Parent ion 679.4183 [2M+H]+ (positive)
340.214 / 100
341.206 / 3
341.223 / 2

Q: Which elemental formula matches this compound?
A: C19H25N5O
Q: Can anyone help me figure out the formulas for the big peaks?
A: 340.214 C19H26N5O+
Q: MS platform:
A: Bruker timsTOF Pro 2
Q: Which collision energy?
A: 20 eV
Q: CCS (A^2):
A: 264.5
